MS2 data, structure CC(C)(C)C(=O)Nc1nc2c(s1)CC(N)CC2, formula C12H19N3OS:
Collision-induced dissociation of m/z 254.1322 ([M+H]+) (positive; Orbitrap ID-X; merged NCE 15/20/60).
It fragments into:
41.0387:3 57.0700:60 94.0654:4 111.0266:2 127.0328:4 153.0482:10 170.0753:2 237.1056:33 254.1321:100
